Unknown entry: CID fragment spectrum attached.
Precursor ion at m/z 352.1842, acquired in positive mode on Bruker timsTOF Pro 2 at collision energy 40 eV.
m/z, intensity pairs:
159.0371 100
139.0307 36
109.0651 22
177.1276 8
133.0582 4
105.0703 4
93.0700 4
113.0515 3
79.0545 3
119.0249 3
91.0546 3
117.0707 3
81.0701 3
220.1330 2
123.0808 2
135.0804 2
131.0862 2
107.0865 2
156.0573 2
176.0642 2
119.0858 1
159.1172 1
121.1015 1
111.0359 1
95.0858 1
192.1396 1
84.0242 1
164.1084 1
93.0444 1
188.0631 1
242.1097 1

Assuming [M+H]+, subtracting the adduct gives 352.1842 - 1.0073 = 351.1769 Da for the neutral.
40 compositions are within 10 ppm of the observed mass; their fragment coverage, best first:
C18H23F2N3O2 +3.1 ppm, 100%
C19H27FNO2P +1.7 ppm, 99%
C11H20F3N9O +7.5 ppm, 99%
C13H24ClF2N7 +5.5 ppm, 97%
C21H22FN3O +6.4 ppm, 97%
Fragment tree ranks C18H23F2N3O2 first (+3.1 ppm, RDBE 8).
Identify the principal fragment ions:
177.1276 C12H17O+, loss of C6H7F2N3O
159.0371 C6H5F2N2O+, loss of C12H19NO
139.0307 C6H4FN2O+, loss of C12H20FNO
133.0582 C5H7F2N2+, loss of C13H17NO2
109.0651 C7H9O+, loss of C11H15F2N3O
Pieces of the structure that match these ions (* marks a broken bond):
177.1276 *CCCCCC(*)c1ccc(CC)o1
159.0371 *C(=O)c1ccnn1CC(F)F
133.0582 *c1ccnn1CC(F)F
109.0651 *C(*)c1ccc(CC)o1
Best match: 1-[1-(2,2-difluoroethyl)-1H-pyrazole-5-carbonyl]-2-(5-ethylfuran-2-yl)azepane (C18H23F2N3O2), SMILES CCc1ccc(C2CCCCCN2C(=O)c2ccnn2CC(F)F)o1
